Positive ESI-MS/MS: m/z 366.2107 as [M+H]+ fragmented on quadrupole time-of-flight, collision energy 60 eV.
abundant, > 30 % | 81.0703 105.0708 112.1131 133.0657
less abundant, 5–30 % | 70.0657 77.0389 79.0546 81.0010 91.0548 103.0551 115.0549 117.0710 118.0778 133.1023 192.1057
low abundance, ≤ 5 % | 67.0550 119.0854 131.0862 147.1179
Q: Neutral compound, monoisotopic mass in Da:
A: 365.2025
Q: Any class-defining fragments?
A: 91.0548 = benzyl/tropylium, 77.0389 = phenyl
Q: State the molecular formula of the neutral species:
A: C20H31NO3S
Q: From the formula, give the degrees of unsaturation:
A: 6
Q: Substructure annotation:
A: amide; sulfone; benzene ring
Q: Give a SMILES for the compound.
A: O=C(CCc1ccc(C(C)C)cc1)N(C)C1CCCCC1S(C)(=O)=O
